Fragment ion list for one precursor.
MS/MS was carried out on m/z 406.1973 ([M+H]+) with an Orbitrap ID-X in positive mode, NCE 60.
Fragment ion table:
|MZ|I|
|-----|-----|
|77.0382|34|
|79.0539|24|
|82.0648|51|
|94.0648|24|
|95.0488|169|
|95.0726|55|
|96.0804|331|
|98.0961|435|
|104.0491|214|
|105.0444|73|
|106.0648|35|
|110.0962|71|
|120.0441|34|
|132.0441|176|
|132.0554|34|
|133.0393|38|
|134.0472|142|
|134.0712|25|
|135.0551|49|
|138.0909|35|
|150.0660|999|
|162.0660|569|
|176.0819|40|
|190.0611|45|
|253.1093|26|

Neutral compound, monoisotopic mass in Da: 405.1913. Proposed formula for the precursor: C21H24N7O2+. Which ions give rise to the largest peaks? 162.0660 C8H8N3O+; 150.0660 C7H8N3O+; 98.0961 C6H12N+. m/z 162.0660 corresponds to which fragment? C8H8N3O+. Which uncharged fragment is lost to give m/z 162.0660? C13H16N4O. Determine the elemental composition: C21H23N7O2. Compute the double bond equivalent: 14. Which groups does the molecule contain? amide, benzene ring, piperidine, imidazole. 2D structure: Cc1cn2nc(OCC3CCN(C(=O)Cn4nnc5ccccc54)CC3)ccc2n1.
